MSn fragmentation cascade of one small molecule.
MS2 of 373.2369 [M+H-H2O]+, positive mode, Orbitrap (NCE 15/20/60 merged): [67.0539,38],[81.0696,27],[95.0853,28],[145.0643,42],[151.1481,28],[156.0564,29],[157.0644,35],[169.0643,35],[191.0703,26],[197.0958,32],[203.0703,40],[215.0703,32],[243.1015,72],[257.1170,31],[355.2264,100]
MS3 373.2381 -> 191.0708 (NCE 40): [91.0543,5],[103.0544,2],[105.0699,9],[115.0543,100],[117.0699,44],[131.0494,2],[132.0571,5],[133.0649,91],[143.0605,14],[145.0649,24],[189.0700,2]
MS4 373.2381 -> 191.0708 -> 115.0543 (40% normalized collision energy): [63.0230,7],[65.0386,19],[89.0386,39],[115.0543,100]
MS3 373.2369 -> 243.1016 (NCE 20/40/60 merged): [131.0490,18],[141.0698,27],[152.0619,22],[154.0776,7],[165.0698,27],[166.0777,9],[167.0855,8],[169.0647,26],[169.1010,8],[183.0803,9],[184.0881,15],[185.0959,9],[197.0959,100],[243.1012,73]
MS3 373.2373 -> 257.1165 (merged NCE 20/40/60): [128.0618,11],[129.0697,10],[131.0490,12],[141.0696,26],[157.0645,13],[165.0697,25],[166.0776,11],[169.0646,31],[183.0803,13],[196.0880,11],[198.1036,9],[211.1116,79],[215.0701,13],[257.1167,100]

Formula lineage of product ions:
C23H33O4+ -(C12H22O)-> C11H11O3+ -(C2H4O3)-> C9H7+
C23H33O4+ -(C8H18O)-> C15H15O3+
C23H33O4+ -(C7H16O)-> C16H17O3+
formula: C23H34O5
class: Benzene and substituted derivatives / Phenoxyacetic acid derivatives
smiles: c12cccc(OCC(=O)O)c1CC1CC(O)C(CCC(O)CCCCC)C1C2
name: Treprostinil
